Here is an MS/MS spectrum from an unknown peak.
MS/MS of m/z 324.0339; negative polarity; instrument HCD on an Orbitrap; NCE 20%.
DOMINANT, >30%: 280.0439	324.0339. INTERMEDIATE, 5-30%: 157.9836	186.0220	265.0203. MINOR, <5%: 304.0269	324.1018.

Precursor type [M-H]-; M(neutral) = 324.0339 + 1.0073 = 325.0412 Da.
Of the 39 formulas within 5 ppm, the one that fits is C14H12FNO5S (-2.6 ppm, RDBE 9).
Major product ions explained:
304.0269 C14H10NO5S-, loss of hydrogen fluoride (FH)
280.0439 C13H11FNO3S-, loss of carbon dioxide (CO2)
186.0220 C7H8NO3S-, loss of C7H3FO2
For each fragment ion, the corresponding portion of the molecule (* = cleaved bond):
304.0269 *c1ccc(C(=O)O)cc1S(=O)(=O)Nc1ccccc1OC
280.0439 *c1ccc(F)c(S(=O)(=O)Nc2ccccc2OC)c1
186.0220 *S(=O)(=O)Nc1ccccc1OC
Everything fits COc1ccccc1NS(=O)(=O)c1cc(C(=O)O)ccc1F, a C14H12FNO5S molecule.
